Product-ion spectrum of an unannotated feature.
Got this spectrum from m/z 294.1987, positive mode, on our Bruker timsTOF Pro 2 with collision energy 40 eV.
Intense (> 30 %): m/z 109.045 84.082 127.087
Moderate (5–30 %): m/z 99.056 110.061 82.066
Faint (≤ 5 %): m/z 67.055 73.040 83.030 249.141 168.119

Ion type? [M+H]+. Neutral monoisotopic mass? 293.1903. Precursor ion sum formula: C16H25FN3O+. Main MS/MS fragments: 127.087 C6H11N2O+; 110.061 C6H8NO+; 109.045 C7H6F+; 99.056 C4H7N2O+; 84.082 C5H10N+. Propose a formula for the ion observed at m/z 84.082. C5H10N+. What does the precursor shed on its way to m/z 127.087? C10H14FN. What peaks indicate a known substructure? 109.045 = fluorobenzyl, 84.082 = tetrahydropyridinium (piperidine type). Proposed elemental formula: C16H24FN3O. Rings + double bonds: 6. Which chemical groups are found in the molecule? secondary amine, urea, benzene ring, piperidine, aryl fluoride. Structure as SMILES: CC(CCc1ccccc1F)NC1CCN(C(N)=O)CC1.
